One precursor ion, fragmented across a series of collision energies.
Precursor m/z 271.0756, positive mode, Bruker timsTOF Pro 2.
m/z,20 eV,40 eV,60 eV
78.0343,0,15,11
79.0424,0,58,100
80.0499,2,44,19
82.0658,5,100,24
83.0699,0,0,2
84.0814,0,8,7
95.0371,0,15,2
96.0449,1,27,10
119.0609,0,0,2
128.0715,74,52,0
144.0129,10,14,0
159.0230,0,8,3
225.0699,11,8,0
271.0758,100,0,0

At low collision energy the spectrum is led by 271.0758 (C11H15N2O4S+); at high energy, 79.0424 (C5H5N+) takes over.
ADDUCT	[M+H]+
FRAGMENTS	225.0699 C10H13N2O2S+, 144.0129 C5H6NO2S+, 128.0715 C6H10NO2+, 96.0449 C5H6NO+, 95.0371 C5H5NO+, 82.0658 C5H8N+, 80.0499 C5H6N+, 79.0424 C5H5N+
FORMULA	C11H14N2O4S
SMILES	CC1CCC(C(=O)O)N1S(=O)(=O)c1cccnc1
